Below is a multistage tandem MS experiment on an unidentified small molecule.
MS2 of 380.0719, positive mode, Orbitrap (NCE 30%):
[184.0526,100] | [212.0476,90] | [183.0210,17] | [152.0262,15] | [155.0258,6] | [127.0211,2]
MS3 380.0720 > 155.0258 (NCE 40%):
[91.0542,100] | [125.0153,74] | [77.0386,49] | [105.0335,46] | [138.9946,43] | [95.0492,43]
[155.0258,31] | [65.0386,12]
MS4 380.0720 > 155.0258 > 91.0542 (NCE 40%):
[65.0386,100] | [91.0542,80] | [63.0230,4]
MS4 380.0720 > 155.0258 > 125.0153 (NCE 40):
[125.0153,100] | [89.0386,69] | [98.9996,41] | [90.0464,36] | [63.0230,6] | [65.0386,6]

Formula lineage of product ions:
C18H19ClNO4S+ -(C10H11NO3S)-> C8H8ClO+ -(CHClO)-> C7H7+
C18H19ClNO4S+ -(C10H11NO3S)-> C8H8ClO+ -(CH2O)-> C7H6Cl+
1. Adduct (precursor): [M+H]+
2. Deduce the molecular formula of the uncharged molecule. C18H18ClNO4S
3. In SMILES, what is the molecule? O=C(C)Oc1cc2c(s1)CCN(C(C(=O)OC)c1ccccc1Cl)C2
4. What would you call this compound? vicagrel
